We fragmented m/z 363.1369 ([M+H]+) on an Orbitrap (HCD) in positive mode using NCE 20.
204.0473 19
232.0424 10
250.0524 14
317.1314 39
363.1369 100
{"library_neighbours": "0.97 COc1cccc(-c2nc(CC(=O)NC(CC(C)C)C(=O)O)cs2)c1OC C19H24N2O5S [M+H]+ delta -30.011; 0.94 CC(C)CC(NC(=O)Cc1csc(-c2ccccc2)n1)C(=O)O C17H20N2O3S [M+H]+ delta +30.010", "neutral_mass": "362.1300", "formula": "C18H22N2O4S", "fragments": "317.1314 C17H21N2O2S+; 232.0424 C12H10NO2S+; 204.0473 C11H10NOS+", "groups": "carboxylic acid, amide, methoxy, benzene ring, thiazole", "smiles": "COc1ccccc1-c1nc(CC(=O)NC(CC(C)C)C(=O)O)cs1"}
